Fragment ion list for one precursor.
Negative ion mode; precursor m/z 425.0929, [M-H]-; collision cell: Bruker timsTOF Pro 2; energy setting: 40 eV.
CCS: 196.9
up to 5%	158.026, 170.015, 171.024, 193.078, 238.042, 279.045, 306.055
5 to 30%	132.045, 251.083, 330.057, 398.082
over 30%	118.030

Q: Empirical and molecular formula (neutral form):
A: C20H18N4O5S
Q: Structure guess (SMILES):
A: Cc1noc(NS(=O)(=O)c2ccc(NC(=O)COc3ccccc3C#N)cc2)c1C
